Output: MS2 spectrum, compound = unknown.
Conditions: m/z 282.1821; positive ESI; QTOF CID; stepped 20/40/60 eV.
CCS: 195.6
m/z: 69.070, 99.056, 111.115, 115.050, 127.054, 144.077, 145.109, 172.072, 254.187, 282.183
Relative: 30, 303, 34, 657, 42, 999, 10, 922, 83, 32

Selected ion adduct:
[M+H]+
Monoisotopic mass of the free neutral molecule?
281.1739
Composition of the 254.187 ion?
C13H24N3O2+
Formula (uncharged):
C14H23N3O3
Which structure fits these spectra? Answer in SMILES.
C1CCC(C)CCC1NC(=O)C(=O)N1CCNC(=O)C1
Can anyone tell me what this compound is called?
N-(4-methylcycloheptyl)-2-oxo-2-(3-oxopiperazin-1-yl)acetamide
